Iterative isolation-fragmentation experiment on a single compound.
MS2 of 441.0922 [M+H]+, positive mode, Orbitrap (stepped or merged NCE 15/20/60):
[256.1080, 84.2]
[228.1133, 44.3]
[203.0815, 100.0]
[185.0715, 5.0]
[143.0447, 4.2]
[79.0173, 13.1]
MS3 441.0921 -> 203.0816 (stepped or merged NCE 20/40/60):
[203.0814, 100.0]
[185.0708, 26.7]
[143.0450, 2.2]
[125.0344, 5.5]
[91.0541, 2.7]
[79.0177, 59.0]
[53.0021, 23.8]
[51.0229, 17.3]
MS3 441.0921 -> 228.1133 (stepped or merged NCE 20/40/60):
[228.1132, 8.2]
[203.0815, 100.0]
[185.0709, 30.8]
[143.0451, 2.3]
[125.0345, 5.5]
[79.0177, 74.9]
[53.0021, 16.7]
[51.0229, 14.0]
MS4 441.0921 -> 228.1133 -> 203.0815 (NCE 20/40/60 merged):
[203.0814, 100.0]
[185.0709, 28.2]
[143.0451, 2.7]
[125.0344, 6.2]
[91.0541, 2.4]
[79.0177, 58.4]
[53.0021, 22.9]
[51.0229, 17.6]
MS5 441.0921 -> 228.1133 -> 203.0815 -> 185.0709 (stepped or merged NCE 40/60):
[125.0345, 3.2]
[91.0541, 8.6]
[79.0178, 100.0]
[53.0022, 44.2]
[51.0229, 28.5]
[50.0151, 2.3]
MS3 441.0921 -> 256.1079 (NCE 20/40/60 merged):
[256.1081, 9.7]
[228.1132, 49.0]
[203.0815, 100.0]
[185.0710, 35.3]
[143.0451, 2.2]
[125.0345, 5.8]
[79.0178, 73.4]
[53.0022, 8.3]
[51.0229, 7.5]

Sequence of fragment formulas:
C21H22BrN4O2+ -(C10H11BrN2)-> C11H11N2O2+
C21H22BrN4O2+ -(C8H8BrNO)-> C13H14N3O+
C21H22BrN4O2+ -(C7H8BrN)-> C14H14N3O2+
1. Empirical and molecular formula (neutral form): C21H21BrN4O2
2. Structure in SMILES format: Brc1ccc(NC(=O)CN(C)C(=O)c2cc(Cc3ccccc3)[nH]n2)c(C)c1
3. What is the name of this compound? 2-[1-(3-benzyl-1H-pyrazol-5-yl)-N-methylformamido]-N-(4-bromo-2-methylphenyl)acetamide
